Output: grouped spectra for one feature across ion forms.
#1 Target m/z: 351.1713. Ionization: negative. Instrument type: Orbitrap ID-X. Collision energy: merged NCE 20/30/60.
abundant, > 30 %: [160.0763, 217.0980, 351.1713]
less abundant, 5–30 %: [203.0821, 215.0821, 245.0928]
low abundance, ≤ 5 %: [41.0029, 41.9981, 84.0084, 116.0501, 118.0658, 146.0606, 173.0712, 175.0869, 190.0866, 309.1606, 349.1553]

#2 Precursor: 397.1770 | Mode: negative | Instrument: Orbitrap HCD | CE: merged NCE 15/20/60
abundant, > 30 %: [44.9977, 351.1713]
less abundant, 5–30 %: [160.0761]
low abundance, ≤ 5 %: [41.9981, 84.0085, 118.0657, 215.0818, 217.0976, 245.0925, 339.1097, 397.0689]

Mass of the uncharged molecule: 352.1786 from 351.1713 as [M-H]-; 352.1788 from 397.1770 as [M+HCOO]-.
FORMULA	C21H24N2O3
FRAGMENTS	from the [M-H]- precursor, 245.0928 C13H13N2O3-, 217.0980 C12H13N2O2-, 215.0821 C12H11N2O2-, 203.0821 C11H11N2O2-, 160.0763 C10H10NO-
SMILES	c1c(C)cc(C(O)CNC(=O)c2ccc3c(c2)CCN3C(C)=O)cc1C
